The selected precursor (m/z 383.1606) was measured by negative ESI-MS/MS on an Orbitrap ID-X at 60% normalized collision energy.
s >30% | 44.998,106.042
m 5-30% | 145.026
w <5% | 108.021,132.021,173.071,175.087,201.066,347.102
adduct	[M+HCOO]-
candidate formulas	C17H26ClF3O (-0.1 ppm), C20H22N2O3 (-1.9 ppm), C15H25F3N2OS (-4.6 ppm); 23 CHNOPSFCl formulas within 5 ppm
formula	C20H22N2O3
precursor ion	C21H23N2O5-
fragments	175.087 C10H11N2O-, 173.071 C10H9N2O-, 106.042 C7H6O-
rdbe	11
